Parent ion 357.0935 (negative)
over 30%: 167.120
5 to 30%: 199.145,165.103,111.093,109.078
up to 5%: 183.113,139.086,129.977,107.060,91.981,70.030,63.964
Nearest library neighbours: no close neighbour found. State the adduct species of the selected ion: [M-H]-. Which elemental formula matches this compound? C12H20F2N2O6S. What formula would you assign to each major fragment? 199.145 C10H19N2O2-; 183.113 C9H15N2O2-; 167.120 C9H15N2O-; 165.103 C9H13N2O-; 111.093 C6H11N2-. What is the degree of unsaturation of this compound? 3. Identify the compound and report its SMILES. COC(C)(C(=O)O)C(=O)NCC1CCN(S(=O)(=O)C(F)F)CC1. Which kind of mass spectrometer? Bruker timsTOF Pro 2. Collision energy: 60 eV. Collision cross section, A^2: 171.6.
